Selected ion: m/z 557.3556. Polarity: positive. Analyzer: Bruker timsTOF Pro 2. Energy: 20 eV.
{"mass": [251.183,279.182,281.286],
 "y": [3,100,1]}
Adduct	[2M+H]+
Formula	C14H22N4O2
